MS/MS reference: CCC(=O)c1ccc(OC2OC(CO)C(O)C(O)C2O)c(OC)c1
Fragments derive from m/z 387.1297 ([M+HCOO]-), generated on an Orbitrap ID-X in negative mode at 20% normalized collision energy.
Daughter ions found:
m/z	intensità	assegnazione
44.998	777	CHO2-
179.071	999	C10H11O3-
207.050	36
